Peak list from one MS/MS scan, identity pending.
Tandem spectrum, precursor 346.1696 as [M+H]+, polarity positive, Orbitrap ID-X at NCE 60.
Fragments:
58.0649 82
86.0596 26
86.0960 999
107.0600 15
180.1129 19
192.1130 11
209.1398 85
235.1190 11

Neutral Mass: 345.1623
Formula: C17H23N5OS
Smiles: CCC(Oc1ccccc1)c1nn2c(CN(CC)CC)nnc2s1
Name: N-ethyl-N-{[6-(1-phenoxypropyl)[1,2,4]triazolo[3,4-b][1,3,4]thiadiazol-3-yl]methyl}ethanamine
